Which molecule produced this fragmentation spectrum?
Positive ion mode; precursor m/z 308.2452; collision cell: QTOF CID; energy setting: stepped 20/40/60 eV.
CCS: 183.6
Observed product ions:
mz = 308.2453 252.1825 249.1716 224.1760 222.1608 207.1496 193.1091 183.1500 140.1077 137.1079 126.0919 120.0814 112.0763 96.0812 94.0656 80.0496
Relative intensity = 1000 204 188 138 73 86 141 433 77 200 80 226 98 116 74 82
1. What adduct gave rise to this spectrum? [M+H]+
2. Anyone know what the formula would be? C16H29N5O
3. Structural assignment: CCCNC(=O)C1CCN(Cc2cn(C(C)(C)C)nn2)CC1
